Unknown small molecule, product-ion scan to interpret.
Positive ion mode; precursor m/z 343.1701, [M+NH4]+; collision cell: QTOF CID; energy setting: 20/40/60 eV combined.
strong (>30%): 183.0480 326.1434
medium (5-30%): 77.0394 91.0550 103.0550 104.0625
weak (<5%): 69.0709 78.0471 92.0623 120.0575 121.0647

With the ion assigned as [M+NH4]+, the free molecule has mass 343.1701 - 18.0338 = 325.1363.
Formula: C16H23NO4S, +4.6 ppm, RDBE 6 (one of 37 candidates at 10 ppm).
Product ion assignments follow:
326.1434 C16H24NO4S+, loss of ammonia from the adduct (H3N)
183.0480 C9H11O2S+, loss of C7H16N2O2
104.0625 C8H8+, loss of C8H19N2O4S
103.0550 C8H7+, loss of C8H20N2O4S
77.0394 C6H5+, loss of C10H22N2O4S; phenyl
Match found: C16H23NO4S / Cc1ccc(CNC(=O)C2(C(C)C)COC2)cc1S(C)(=O)=O
